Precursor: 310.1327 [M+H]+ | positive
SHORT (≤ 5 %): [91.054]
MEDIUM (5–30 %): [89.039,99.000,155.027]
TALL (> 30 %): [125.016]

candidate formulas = C11H13F2N9 (-2.5 ppm), C8H19F4N5OS (+2.5 ppm), C15H20ClN3O2 (+3.3 ppm), C18H16FN3O (-7.5 ppm), C8H17ClFN9O (+8.3 ppm); 35 CHNOPSFCl formulas within 10 ppm
formula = C15H20ClN3O2
fragments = 125.016 C7H6Cl+, 99.000 C5H4Cl+, 89.039 C7H5+
rdbe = 7
smiles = COc1cc(Cl)ccc1CN1CCC2C(C1)NC(=O)N2C
instrument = Bruker timsTOF Pro 2
collision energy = 60 eV
